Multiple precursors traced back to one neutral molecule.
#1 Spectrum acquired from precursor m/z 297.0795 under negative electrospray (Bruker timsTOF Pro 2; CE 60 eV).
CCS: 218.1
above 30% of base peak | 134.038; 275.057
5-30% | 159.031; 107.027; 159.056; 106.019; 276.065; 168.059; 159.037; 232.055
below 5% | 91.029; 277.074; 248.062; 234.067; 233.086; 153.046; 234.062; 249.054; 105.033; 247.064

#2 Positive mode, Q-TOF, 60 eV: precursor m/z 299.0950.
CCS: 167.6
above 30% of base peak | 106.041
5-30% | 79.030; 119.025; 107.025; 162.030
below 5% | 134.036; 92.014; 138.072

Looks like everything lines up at 298.0868 from 297.0795 as [M-H]-; 298.0877 from 299.0950 as [M+H]+ neutral.
1. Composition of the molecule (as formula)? C15H11FN4O2
2. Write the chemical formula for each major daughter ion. from the [M-H]- precursor, 277.074 C15H9N4O2-, 249.054 C14H7N3O2-, 159.031 C7H3N4O-
3. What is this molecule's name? 7-(7-fluoro-2,3-dihydro-1H-indole-1-carbonyl)-3H-imidazo[4,5-b]pyridin-2-ol
4. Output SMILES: O=C(c1ccnc2[nH]c(O)nc12)N1CCc2cccc(F)c21
